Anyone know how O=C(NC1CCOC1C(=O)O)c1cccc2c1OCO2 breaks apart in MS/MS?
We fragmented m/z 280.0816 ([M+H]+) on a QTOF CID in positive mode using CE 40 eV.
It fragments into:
* moz:65.039 y:5 annotation:C5H5+
* moz:121.029 y:7 annotation:C7H5O2+
* moz:149.024 y:100 annotation:C8H5O3+
